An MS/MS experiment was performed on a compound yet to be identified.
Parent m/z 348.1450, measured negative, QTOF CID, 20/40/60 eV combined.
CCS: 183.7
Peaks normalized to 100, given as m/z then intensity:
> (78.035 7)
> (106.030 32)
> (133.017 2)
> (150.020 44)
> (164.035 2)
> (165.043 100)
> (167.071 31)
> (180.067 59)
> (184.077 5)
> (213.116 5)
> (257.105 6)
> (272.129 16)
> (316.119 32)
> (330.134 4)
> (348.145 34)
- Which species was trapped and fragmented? [M-H]-
- Mass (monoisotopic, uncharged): 349.1525
- Annotate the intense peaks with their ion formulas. 316.119 C17H18NO5-, 180.067 C9H10NO3-, 165.043 C8H7NO3-
- Write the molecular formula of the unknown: C18H23NO6
- double_bond_equivalents: 8
- What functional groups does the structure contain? carboxylic acid; ester; amide; methoxy; benzene ring
- Top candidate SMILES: O(C)c1ccc(NC(=O)CC2(C(=O)O)CCCCC2)c(C(=O)OC)c1
